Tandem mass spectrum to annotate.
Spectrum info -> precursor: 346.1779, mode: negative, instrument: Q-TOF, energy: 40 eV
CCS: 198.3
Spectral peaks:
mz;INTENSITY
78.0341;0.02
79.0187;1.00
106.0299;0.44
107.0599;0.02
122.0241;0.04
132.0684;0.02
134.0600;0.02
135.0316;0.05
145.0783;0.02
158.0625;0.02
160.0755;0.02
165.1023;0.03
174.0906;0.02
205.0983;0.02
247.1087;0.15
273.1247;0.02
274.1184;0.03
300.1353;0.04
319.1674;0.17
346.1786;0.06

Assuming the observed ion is [M-H]-, M is 346.1779 + 1.0073 = 347.1852 Da.
Formula: C18H25N3O4, +1.9 ppm, RDBE 8 (one of 35 candidates at 10 ppm).
What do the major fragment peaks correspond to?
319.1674 C17H23N2O4-, loss of hydrogen cyanide (CHN)
300.1353 C16H18N3O3-, loss of ethanol (C2H6O)
247.1087 C13H15N2O3-, loss of C5H9NO
135.0316 C7H5NO2-, loss of C11H19N2O2
122.0241 C6H4NO2-, loss of C12H20N2O2
106.0299 C6H4NO-, loss of C12H20N2O3
79.0187 C5H3O-, loss of C13H21N3O3
Structural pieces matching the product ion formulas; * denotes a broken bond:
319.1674 *c1cc(C(=O)NCC2(N3CCOCC3)CC(OCC)C2)c(C)o1
300.1353 *C1CC(CNC(=O)c2cc(C#N)oc2C)(N2CCOCC2)C1
135.0316 *C(=O)c1cc(C#N)oc1C
122.0241 *NC(=O)c1cc(*)oc1C
These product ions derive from CCOC1CC(CNC(=O)c2cc(C#N)oc2C)(N2CCOCC2)C1, molecular formula C18H25N3O4.
